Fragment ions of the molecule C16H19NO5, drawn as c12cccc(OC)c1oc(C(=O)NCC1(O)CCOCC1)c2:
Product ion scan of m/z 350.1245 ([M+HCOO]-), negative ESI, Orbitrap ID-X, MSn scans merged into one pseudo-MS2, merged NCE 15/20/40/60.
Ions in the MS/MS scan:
41.9984|97
44.9978|8
76.0318|2
104.0269|13
117.0347|3
132.0217|100
147.0453|62
156.0666|74
304.1190|96
